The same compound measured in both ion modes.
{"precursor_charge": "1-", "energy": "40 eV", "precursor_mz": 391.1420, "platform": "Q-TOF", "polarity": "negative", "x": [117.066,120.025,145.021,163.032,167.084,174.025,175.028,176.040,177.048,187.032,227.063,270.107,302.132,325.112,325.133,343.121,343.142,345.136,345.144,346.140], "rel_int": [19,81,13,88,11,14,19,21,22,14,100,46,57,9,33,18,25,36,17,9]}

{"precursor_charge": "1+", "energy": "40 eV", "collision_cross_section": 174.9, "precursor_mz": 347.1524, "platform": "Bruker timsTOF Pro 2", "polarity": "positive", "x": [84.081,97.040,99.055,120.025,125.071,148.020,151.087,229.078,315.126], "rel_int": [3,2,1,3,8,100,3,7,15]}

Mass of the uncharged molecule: 346.1438 from 391.1420 as [M+HCOO]-, 346.1451 from 347.1524 as [M+H]+.
Give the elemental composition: C17H19FN4O3. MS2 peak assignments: from the [M+HCOO]- precursor, 302.132 C16H17FN3O2-; 270.107 C15H13FN3O-; 227.063 C13H8FN2O-; 163.032 C8H4FN2O-; 120.025 C7H3FN-. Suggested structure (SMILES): COCCN1C(=O)NC2CN(C(=O)c3ccc(F)c(C#N)c3)CCC21.
